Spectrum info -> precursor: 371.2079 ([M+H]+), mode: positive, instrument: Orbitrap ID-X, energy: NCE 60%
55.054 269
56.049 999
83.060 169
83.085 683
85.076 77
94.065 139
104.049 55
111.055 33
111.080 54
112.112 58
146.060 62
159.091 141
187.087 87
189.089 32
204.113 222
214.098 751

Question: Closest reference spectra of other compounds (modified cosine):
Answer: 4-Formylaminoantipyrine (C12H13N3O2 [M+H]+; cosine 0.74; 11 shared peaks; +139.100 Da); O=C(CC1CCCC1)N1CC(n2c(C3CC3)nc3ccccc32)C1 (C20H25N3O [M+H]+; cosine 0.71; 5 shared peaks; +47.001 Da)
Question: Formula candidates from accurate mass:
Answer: C20H26N4O3 (+0.4 ppm), C13H23FN10O2 (+4.5 ppm), C19H31ClN2O3 (-4.6 ppm); 28 CHNOPSFCl formulas within 5 ppm
Question: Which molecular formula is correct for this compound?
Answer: C20H26N4O3
Question: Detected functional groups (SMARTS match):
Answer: amide, benzene ring, pyrazole
Question: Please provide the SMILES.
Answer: Cc1c(NC(=O)CNC(=O)C2CCCCC2)c(=O)n(-c2ccccc2)n1C
